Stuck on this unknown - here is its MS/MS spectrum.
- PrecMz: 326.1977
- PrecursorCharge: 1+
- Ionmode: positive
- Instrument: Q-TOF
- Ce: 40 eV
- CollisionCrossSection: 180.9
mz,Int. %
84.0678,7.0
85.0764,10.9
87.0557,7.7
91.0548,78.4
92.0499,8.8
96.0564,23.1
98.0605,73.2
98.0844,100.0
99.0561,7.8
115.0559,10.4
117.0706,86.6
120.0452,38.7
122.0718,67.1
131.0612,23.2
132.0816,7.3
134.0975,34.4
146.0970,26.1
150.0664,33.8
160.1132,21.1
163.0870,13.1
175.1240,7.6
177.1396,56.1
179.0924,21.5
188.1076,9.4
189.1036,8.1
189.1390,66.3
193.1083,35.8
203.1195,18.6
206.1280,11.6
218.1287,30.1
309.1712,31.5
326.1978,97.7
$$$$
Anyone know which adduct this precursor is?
[M+H]+
Q: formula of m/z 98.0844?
C5H10N2+
Going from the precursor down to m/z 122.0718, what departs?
C12H16N2O
Peaks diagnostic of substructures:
91.0548 = benzyl/tropylium
Provide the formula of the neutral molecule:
C18H23N5O
Predicted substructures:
amide; secondary amine; benzene ring; piperazine
Best-matching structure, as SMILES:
O=C(C1CCc2nncn2C1)N1CCNC(Cc2ccccc2)C1
So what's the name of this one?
3-benzyl-1-{5H,6H,7H,8H-[1,2,4]triazolo[4,3-a]pyridine-6-carbonyl}piperazine
